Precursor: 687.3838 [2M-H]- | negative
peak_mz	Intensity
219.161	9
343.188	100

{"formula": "C17H24N6O2", "smiles": "CC(C)c1n[nH]c(C2CN(C(=O)c3c[nH]c(=O)n3C)CC2C2CC2)n1", "instrument": "Bruker timsTOF Pro 2", "collision_energy": "20/40/60 eV combined", "ccs": "270.9"}
